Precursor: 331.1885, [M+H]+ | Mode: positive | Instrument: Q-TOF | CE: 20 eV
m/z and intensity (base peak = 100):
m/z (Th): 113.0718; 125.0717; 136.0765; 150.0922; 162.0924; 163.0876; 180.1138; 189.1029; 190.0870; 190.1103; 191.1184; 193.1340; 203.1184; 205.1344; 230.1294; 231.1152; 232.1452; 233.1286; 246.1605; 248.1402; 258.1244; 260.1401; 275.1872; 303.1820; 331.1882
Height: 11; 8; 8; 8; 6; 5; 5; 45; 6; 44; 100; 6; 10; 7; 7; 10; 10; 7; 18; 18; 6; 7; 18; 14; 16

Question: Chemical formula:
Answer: C16H22N6O2
Question: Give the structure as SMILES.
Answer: CCc1nnnn1CC(=O)N1CCN(c2ccccc2OC)CC1
